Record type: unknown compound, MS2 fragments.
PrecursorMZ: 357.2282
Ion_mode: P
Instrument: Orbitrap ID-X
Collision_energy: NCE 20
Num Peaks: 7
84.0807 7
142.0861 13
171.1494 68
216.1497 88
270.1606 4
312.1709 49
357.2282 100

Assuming [M+H]+, subtracting the adduct gives 357.2282 - 1.0073 = 356.2209 Da for the neutral.
With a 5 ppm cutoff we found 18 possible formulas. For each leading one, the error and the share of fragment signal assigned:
C10H26F2N10O2 +0.3 ppm, 100%
C20H28N4O2 -0.8 ppm, 100%
C11H30FN8O2P -1.2 ppm, 100%
C13H28N10S -2.8 ppm, 63%
C13H25FN10O +3.5 ppm, 94%
Parsimony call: C20H28N4O2 (-0.8 ppm, RDBE 9) beats C10H26F2N10O2, which covers the fragments equally but needs more heteroatom kinds.
Taking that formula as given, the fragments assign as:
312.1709 C18H22N3O2+, loss of dimethylamine or ethylamine (C2H7N)
216.1497 C13H18N3+, loss of C7H11NO2
171.1494 C9H19N2O+, loss of C11H10N2O
142.0861 C7H12NO2+, loss of C13H17N3
84.0807 C5H10N+, loss of C15H19N3O2; tetrahydropyridinium (piperidine type)
Observed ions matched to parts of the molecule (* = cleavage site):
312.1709 *C(=O)CCCC(=O)N1CCCC(c2nc3ccc(C)cc3[nH]2)C1
216.1497 *N1CCCC(c2nc3ccc(C)cc3[nH]2)C1
142.0861 *C(=O)CCCC(=O)NCC
84.0807 *C1CCCN(*)C1
The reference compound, CCNC(=O)CCCC(=O)N1CCCC(c2nc3ccc(C)cc3[nH]2)C1, has the formula C20H28N4O2.
